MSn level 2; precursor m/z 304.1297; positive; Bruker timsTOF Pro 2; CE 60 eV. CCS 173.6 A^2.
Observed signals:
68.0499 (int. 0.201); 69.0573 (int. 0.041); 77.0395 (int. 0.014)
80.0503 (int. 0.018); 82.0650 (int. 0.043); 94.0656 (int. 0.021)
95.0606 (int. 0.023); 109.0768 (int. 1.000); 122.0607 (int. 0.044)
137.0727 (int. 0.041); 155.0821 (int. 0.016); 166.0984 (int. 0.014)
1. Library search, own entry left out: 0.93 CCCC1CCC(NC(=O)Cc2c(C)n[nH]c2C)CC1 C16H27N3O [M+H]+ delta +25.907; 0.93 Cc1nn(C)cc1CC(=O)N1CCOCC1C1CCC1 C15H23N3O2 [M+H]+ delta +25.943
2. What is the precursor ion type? [M+H]+
3. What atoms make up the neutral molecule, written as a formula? C15H17N3O4
4. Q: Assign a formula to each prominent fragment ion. 122.0607 C7H8NO+, 109.0768 C6H9N2+, 68.0499 C4H6N+
5. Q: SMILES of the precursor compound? Cc1nn(C)cc1CC(=O)N1CCc2occc2C1C(=O)O
6. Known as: 5-[2-(1,3-dimethyl-1H-pyrazol-4-yl)acetyl]-4H,5H,6H,7H-furo[3,2-c]pyridine-4-carboxylic acid
